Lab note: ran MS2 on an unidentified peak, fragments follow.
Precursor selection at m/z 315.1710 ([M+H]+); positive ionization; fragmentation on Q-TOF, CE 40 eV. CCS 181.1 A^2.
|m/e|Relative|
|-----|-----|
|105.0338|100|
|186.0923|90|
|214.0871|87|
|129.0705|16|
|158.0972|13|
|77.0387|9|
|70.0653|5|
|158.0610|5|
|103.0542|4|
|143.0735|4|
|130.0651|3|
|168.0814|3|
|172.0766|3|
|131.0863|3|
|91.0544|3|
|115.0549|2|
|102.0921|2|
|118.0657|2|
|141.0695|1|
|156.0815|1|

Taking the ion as [M+H]+, the neutral mass is 315.1710 - 1.0073 = 314.1637 Da.
How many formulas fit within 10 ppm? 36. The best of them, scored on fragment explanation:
C11H22N8OS 0.0 ppm, 70%
C18H22N2O3 +2.2 ppm, 99%
C8H20F2N8O3 +3.4 ppm, 66%
C12H23N6O2P +5.5 ppm, 70%
C11H19FN8O2 +7.1 ppm, 97%
Candidate C18H22N2O3 preferred (+2.2 ppm, RDBE 9); candidates such as C11H19FN8O2 achieve the same coverage only with more heteroatom kinds.
With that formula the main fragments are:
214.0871 C13H12NO2+, loss of C5H11NO
186.0923 C12H12NO+, loss of C6H11NO2
158.0972 C11H12N+, loss of C7H11NO3
158.0610 C10H8NO+, loss of C8H15NO2
105.0338 C7H5O+, loss of C11H18N2O2
77.0387 C6H5+, loss of C12H18N2O3; phenyl
70.0653 C4H8N+, loss of C14H15NO3
Parts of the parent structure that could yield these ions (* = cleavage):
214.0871 *C(=O)CCCc1ncc(-c2ccccc2)o1
186.0923 *CCCc1ncc(-c2ccccc2)o1
158.0610 *Cc1ncc(-c2ccccc2)o1
77.0387 *c1ccccc1
Answer: C18H22N2O3, COC1(C)CN(C(=O)CCCc2ncc(-c3ccccc3)o2)C1
